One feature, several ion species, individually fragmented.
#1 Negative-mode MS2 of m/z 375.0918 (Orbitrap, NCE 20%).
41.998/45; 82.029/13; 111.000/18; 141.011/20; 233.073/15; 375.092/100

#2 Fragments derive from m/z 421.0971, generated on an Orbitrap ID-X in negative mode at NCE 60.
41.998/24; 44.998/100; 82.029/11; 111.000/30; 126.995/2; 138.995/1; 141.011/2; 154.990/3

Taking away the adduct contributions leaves 376.0991 from 375.0918 as [M-H]-; 376.0989 from 421.0971 as [M+HCOO]-.
FORMULA	C19H18ClFN2O3
FRAGMENTS	from the [M+HCOO]- precursor, 82.029 C4H4NO-, 41.998 CNO-
SMILES	COc1ccc(Cl)cc1C(=O)NCC1CC(=O)N(c2ccc(F)cc2)C1
